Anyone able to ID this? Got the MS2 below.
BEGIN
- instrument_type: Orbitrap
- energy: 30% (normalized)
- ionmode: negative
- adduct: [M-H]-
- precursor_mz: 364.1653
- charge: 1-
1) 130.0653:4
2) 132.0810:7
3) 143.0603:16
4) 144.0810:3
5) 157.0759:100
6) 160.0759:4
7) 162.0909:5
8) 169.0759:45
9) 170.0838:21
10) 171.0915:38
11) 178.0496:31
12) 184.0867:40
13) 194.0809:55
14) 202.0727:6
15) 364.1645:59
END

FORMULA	C21H23N3O3
SMILES	COC(=O)c1cc(CNC(C)c2ncc(-c3ccccc3)[nH]2)ccc1OC
